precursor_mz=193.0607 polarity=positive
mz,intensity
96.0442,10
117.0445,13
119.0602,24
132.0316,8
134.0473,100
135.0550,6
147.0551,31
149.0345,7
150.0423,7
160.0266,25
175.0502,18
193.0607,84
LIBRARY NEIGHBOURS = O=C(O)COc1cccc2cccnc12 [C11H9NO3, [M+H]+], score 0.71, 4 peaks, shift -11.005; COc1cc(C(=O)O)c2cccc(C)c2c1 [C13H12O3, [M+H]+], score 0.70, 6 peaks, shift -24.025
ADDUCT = [M+H]+
NEUTRAL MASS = 192.0535
CANDIDATE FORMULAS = C9H8N2O3 (-0.4 ppm), C7H10F2N2S (+0.8 ppm)
FORMULA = C9H8N2O3
FRAGMENTS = 160.0266 C8H4N2O2+; 147.0551 C8H7N2O+; 134.0473 C7H6N2O+
NAME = 7-METHOXYIMIDAZO[1,2-A]PYRIDINE-8-CARBOXYLIC ACID
SMILES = COc1ccn2ccnc2c1C(=O)O
INSTRUMENT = Orbitrap ID-X
COLLISION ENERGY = NCE 45
